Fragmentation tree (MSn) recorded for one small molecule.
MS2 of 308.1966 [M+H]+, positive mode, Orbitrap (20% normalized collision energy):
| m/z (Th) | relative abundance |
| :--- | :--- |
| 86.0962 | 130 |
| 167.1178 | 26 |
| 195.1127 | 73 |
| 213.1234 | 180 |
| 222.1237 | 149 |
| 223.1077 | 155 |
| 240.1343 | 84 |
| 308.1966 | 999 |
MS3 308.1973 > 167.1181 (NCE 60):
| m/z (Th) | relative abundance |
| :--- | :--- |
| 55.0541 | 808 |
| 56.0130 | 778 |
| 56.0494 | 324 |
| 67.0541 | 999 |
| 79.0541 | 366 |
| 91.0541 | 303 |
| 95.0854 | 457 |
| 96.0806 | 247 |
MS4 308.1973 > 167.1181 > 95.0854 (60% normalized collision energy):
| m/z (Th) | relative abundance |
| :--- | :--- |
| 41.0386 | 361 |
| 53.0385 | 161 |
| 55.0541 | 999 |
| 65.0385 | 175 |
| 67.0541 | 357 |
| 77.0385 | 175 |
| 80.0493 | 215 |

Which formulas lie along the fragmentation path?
C16H26N3O3+ -(C7H11NO2)-> C9H15N2O+ -(C2H4N2O)-> C7H11+
Q: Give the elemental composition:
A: C16H25N3O3
Q: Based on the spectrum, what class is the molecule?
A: Carboxylic acids and derivatives / Amino acids, peptides, and analogues
Q: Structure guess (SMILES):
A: CC1CCCCC12NC(=O)N(CC(=O)NC1CCCC1)C2=O
